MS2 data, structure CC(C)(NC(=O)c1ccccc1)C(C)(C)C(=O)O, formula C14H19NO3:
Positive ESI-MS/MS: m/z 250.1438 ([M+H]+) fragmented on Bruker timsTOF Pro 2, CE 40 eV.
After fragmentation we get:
{"mz": [67.055, 70.066, 77.039, 78.033, 79.055, 81.069, 83.086, 84.079, 91.056, 105.034, 112.113, 121.100, 122.061, 124.032, 139.054], "int": [6.0, 5.0, 44.1, 4.0, 16.5, 8.4, 26.8, 13.7, 5.7, 100.0, 2.4, 5.7, 22.9, 2.7, 69.3], "ion": ["C5H7+", "C4H8N+", "C6H5+", "", "C6H7+", "C6H9+", "C6H11+", "", "C7H7+", "C7H5O+", "C7H14N+", "", "C7H8NO+", "", ""]}
CCS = 155.7
